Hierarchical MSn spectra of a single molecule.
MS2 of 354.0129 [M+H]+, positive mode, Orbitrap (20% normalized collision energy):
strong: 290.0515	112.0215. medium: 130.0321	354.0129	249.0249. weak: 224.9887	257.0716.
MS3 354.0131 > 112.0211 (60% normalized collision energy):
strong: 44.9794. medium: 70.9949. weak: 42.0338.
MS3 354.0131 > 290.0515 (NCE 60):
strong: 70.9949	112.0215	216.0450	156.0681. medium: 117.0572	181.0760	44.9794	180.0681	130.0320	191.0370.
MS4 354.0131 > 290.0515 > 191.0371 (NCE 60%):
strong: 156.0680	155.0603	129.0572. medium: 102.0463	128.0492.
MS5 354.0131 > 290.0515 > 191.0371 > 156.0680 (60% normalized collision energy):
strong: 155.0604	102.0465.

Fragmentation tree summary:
C14H13ClN3O2S2+ -(C9H7ClN2O2S)-> C5H6NS+
Which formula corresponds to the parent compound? C14H12ClN3O2S2. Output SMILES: c1(S(=O)(=O)Cc2csc(C)n2)nccn1-c1cccc(Cl)c1.
